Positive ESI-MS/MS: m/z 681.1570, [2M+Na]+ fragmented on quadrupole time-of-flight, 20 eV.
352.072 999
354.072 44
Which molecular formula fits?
C15H17ClFNO4
